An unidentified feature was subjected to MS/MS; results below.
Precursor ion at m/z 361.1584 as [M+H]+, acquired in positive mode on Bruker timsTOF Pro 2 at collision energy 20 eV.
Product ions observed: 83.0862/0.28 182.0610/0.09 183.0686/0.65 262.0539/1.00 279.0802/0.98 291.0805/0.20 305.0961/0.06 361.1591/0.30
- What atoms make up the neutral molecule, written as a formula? C19H24N2O3S
- SMILES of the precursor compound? CC1(C(C)NCc2cccnc2Oc2cccc(S(C)(=O)=O)c2)CC1
